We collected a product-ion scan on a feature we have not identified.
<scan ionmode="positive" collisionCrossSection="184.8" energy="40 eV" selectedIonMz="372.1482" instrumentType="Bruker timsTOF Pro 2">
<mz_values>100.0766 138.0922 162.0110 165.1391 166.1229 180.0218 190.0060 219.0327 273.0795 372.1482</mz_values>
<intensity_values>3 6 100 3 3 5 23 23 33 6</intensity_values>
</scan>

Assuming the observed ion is [M+H]+, M is 372.1482 - 1.0073 = 371.1409 Da.
10 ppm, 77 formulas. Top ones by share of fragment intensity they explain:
C20H22ClN3O2 +2.3 ppm, 99%
C19H22N3O3P +2.8 ppm, 99%
C18H18FN5O3 +4.2 ppm, 99%
Tie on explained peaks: C20H22ClN3O2 vs C19H22N3O3P. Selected C20H22ClN3O2 at +2.3 ppm, RDBE 11.
Annotated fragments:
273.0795 C15H14ClN2O+, loss of C5H9NO
219.0327 C11H8ClN2O+, loss of C9H15NO
190.0060 C10H5ClNO+, loss of C10H18N2O
165.1391 C10H17N2+, loss of C10H6ClNO2
162.0110 C9H5ClN+, loss of C11H18N2O2
138.0922 C8H12NO+, loss of C12H11ClN2O
Fragment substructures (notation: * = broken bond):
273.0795 *C1CCN(C(=O)c2ccc3ccc(Cl)cc3n2)CC1
190.0060 *C(=O)c1ccc2ccc(Cl)cc2n1
162.0110 *c1ccc2ccc(Cl)cc2n1
The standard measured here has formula C20H22ClN3O2 and structure O=C(c1ccc2ccc(Cl)cc2n1)N1CCC(N2CCCCC2=O)CC1.
